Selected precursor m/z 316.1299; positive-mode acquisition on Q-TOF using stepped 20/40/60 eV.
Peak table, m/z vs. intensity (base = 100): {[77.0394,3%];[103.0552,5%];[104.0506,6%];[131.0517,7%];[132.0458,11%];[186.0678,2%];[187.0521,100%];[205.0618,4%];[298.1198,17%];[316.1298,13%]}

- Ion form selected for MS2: [M+H]+
- Which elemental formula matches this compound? C16H17N3O4
- Compound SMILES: N(C(=O)c1cc(-c2ccccc2O)[nH]n1)C1CCC(C(=O)O)C1
